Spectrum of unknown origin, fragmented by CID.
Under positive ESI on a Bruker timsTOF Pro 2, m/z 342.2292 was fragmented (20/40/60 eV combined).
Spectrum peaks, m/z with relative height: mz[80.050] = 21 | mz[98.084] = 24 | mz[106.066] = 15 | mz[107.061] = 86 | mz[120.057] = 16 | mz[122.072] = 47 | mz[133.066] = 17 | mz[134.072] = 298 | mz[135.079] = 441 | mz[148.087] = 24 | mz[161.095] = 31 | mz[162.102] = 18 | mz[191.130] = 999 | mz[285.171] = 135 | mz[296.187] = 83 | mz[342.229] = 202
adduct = [M+H]+
formula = C19H27N5O
smiles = CCOCc1ccc(NCc2cnc(N3CCN(C)CC3)nc2)cc1
name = 4-(ethoxymethyl)-N-{[2-(4-methylpiperazin-1-yl)pyrimidin-5-yl]methyl}aniline
